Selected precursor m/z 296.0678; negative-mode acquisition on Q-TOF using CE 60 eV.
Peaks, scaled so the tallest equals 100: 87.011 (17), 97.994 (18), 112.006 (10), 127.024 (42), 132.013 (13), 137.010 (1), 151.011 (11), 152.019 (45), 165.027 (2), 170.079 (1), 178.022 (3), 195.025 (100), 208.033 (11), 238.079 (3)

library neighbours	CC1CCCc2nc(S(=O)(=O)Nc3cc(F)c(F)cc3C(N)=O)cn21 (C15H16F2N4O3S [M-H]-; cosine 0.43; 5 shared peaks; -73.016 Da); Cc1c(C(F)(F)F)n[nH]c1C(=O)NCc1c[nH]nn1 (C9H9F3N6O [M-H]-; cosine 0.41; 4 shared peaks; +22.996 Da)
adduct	[M-H]-
formula	C13H13F2N3OS
precursor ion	C13H12F2N3OS-
fragments	151.011 C7HF2N2-, 97.994 C3H2N2S-
smiles	CCCNc1c(F)cc(C(=O)Nc2nccs2)cc1F
